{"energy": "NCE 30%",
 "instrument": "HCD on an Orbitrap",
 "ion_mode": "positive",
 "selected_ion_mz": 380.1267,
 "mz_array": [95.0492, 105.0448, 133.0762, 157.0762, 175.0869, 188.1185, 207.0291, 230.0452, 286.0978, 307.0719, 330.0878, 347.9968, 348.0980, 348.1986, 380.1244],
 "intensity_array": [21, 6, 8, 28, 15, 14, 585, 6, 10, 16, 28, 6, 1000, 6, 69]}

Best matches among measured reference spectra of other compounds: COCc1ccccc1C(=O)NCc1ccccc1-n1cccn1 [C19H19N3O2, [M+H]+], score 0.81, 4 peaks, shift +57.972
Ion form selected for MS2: [M+Na]+
Deduce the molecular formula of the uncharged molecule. C20H20FNO4
Identify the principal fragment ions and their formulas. 207.0291 C11H6NNaO2+
Annotation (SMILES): c1ccc(CN2CC3c4cccc(OC)c4OCC3(C(=O)O)C2)cc1F
